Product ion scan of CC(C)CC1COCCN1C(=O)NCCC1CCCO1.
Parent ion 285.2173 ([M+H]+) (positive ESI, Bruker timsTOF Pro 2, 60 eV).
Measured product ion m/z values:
114.0560 89
102.0911 18
97.0658 20
88.0396 100
86.0604 76
83.0862 28
82.0297 11
81.0721 23
79.0549 54
77.0393 26
70.0296 39
68.0500 20
